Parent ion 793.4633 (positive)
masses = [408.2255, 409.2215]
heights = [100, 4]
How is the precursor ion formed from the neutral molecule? [2M+Na]+. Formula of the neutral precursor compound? C22H31N3O3. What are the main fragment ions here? 408.2255 C22H31N3NaO3+. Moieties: amide; lactam; tertiary amine; benzene ring; piperazine. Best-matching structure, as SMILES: Cc1cccc(C(=O)N2CCN(C3CCCN(C4CCOCC4)C3=O)CC2)c1. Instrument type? Bruker timsTOF Pro 2. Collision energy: 60 eV. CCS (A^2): 275.4.
